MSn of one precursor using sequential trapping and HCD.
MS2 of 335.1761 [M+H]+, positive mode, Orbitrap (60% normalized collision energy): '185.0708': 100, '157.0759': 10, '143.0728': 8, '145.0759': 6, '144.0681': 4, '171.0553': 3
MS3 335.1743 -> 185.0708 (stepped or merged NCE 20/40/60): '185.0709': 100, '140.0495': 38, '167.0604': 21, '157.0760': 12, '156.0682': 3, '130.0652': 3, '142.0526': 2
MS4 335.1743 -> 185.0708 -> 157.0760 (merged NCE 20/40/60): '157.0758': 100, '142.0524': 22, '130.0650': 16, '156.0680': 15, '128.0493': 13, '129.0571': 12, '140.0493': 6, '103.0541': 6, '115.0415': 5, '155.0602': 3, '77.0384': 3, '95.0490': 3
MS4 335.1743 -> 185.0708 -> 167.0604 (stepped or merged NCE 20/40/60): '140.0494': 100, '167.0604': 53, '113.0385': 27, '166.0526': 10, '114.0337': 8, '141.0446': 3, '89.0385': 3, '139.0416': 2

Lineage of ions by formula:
C21H23N2O2+ -(C10H14O)-> C11H9N2O+ -(CO)-> C10H9N2+
C21H23N2O2+ -(C10H14O)-> C11H9N2O+ -(H2O)-> C11H7N2+
Candidate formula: C21H22N2O2
SMILES: CC(C)(C)c1ccc(OCC(=O)Nc2cccc3ncccc23)cc1
